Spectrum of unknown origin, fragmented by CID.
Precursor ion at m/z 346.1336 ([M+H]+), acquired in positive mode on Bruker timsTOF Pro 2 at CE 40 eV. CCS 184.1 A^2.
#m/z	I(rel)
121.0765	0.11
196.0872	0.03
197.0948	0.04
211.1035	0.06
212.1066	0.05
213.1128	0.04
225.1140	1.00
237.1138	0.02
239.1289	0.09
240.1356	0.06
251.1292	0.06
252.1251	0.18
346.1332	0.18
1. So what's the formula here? C16H19N5O2S
2. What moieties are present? aniline nitrogen; sulfonamide; pyridine; pyrimidine
3. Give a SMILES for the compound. CS(=O)(=O)NC1CN(c2nc(-c3cccnc3)nc3c2CCC3)C1
